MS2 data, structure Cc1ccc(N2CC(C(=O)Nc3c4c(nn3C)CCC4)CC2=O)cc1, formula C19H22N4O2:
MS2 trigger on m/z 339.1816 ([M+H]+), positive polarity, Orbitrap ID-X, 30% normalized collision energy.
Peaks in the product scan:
120.080 ... 19 (C8H10N+)
122.096 ... 8 (C8H12N+)
132.080 ... 2 (C9H10N+)
138.102 ... 4 (C7H12N3+)
192.113 ... 60 (C10H14N3O+)
202.086 ... 2 (C12H12NO2+)
220.108 ... 100 (C11H14N3O2+)
232.108 ... 6 (C12H14N3O2+)
257.095 ... 2
339.182 ... 34 (C19H23N4O2+)
